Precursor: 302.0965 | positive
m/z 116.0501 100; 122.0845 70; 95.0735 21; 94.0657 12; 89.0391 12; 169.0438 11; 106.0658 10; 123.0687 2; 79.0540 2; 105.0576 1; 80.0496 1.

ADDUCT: [M+H]+
FORMULA: C15H15N3O2S
SMILES: Cc1cc(C)nc(NS(=O)(=O)Cc2ccc(C#N)cc2)c1
INSTRUMENT: Bruker timsTOF Pro 2
COLLISION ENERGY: 40 eV
CCS: 163.7
